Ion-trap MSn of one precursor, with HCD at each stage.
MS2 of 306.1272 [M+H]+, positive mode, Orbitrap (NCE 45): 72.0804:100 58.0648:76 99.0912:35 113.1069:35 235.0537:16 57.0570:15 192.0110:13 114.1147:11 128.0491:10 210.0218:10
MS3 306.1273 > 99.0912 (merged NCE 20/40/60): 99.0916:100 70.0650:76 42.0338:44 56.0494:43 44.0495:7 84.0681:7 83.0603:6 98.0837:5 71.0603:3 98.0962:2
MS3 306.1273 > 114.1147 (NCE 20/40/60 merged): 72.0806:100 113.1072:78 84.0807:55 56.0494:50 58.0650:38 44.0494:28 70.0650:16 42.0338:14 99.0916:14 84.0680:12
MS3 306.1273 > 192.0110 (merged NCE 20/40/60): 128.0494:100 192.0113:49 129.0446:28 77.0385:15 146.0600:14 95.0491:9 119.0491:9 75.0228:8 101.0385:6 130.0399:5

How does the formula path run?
C15H20N3O2S+ -(C10H9NO2S)-> C5H11N2+
C15H20N3O2S+ -(C9H6NO2S)-> C6H14N2+
C15H20N3O2S+ -(C6H14N2)-> C9H6NO2S+
{"formula": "C15H19N3O2S", "smiles": "C(C)N1CCN(S(=O)(=O)c2cccc3cccnc23)CC1"}
